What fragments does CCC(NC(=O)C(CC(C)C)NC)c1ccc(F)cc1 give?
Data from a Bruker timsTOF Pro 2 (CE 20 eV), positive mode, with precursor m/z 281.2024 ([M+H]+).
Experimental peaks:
100.113;100 C6H14N+, 137.077;28 C9H10F+, 109.046;14 C7H6F+, 145.135;8 C7H17N2O+, 281.203;7 C16H26FN2O+
